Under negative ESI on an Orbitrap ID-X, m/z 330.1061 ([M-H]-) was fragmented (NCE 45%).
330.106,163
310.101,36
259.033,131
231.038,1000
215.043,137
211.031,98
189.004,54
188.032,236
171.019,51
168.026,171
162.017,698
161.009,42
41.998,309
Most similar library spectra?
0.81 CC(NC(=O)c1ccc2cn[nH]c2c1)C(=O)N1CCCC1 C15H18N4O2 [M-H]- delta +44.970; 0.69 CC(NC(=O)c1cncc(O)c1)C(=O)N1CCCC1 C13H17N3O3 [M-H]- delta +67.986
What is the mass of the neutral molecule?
331.1144
Determine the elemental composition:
C14H16F3N3O3
Peak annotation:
310.101 C14H14F2N3O3-; 171.019 C9H3N2O2-; 41.998 CNO-
Give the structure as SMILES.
CC(NC(=O)c1c[nH]c(=O)c(C(F)(F)F)c1)C(=O)N1CCCC1
